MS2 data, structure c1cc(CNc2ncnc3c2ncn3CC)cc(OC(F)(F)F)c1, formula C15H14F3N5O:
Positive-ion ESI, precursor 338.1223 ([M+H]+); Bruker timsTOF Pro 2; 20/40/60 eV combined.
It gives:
  83.0298|8
  109.0456|25
  175.0379|90 [C8H6F3O+]
  338.1239|100 [C15H15F3N5O+]
